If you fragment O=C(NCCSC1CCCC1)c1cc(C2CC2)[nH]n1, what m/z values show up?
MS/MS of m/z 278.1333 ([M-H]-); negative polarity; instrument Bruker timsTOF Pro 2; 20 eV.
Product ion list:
**abundant [>30%]** 101.043 [C5H9S-]	176.083 [C9H10N3O-]	278.134 [C14H20N3OS-]
**less abundant [5-30%]** 107.062 [C6H7N2-]
**low abundance [<5%]** 150.068 [C7H8N3O-]
Ion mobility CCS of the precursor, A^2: 168.3
